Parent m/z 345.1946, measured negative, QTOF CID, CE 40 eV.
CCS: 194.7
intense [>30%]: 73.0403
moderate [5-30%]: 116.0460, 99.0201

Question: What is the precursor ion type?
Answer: [M-H]-
Question: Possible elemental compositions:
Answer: C13H29F3N4OS (+1.3 ppm), C18H26N4O3 (+4.0 ppm), C16H28F2N4S (+4.6 ppm), C11H23FN10O2 (+8.5 ppm); 28 CHNOPSFCl formulas within 10 ppm
Question: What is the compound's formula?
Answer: C18H26N4O3
Question: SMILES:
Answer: Cc1ccccc1C1(CNC(=O)NC(C(N)=O)C(N)=O)CCCCC1
